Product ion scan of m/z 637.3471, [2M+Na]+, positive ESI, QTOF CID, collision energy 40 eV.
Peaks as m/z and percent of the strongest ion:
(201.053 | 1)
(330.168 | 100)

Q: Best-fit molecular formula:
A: C17H25NO4
Q: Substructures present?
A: amide; alcohol; methoxy; benzene ring
Q: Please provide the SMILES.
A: COc1cc(C)ccc1OCC(=O)N1CCCC(C)(O)CC1
Q: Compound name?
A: 1-(4-hydroxy-4-methylazepan-1-yl)-2-(2-methoxy-4-methylphenoxy)ethan-1-one
